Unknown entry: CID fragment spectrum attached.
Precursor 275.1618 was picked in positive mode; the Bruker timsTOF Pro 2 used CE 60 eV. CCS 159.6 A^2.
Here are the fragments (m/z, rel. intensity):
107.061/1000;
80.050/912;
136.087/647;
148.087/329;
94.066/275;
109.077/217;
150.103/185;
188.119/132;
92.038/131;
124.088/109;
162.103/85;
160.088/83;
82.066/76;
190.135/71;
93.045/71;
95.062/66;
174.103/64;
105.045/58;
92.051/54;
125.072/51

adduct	[M+H]+
formula	C13H18N6O
smiles	n1c(N2CCC(O)(Cn3ccnn3)C2)ncc(C)c1C
